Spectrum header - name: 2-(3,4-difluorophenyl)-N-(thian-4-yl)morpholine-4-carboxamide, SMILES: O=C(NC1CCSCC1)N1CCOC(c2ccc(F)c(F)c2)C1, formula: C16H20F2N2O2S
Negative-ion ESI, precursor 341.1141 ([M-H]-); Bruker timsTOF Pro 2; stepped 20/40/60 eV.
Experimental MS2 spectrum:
MEDIUM (5-30%)	141.0146,178.0699,148.0566 [C9H7FN-]
TALL (above 30% of base peak)	198.0741 [C10H10F2NO-],158.0613 [C10H8NO-],113.0209 [C6H3F2-],155.0313 [C8H5F2O-],168.0631 [C9H8F2N-]
Ion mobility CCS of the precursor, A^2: 180.2
